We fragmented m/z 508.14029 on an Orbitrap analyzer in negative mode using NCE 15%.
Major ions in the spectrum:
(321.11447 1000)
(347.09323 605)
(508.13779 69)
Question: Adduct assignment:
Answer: [M-H]-
Question: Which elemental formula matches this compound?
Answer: C26H19F4N5O2
Question: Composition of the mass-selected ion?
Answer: C26H18F4N5O2-
Question: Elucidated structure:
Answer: Cc1cnc(-c2ccc(-c3ccc(NC(=O)Nc4cccc(C(F)(F)F)c4)cc3F)c3c2C(=O)NC3)[nH]1
